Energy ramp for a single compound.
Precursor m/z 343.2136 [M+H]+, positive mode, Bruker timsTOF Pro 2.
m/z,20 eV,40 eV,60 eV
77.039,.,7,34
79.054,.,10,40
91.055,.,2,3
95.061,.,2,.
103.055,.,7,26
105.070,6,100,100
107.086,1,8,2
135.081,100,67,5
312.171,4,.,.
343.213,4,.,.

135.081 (C9H11O+) rules the low-energy spectrum, and 105.070 (C8H9+) rules the high-energy one.
FRAGMENTS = 135.081 C9H11O+, 105.070 C8H9+, 103.055 C8H7+, 79.054 C6H7+, 77.039 C6H5+
FORMULA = C19H26N4O2
SMILES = COc1ccc(C)cc1CNC1CCC(=O)N(C)C1c1ccnn1C
